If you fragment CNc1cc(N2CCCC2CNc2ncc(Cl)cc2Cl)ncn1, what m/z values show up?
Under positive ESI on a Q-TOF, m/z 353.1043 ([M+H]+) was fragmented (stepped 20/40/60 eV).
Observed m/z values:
S [30-100%]: 353.1046 191.1296. M [5-30%]: 137.0825 163.0982 81.0453 149.0852 174.9827. W [0-5%]: 109.0635.
Ion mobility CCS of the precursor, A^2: 179.7
